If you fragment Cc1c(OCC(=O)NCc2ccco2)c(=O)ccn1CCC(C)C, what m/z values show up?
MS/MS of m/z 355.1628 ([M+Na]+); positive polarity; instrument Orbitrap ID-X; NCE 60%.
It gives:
5–30 %	174.054
> 30 %	161.046; 217.109 [C13H15NO2+]
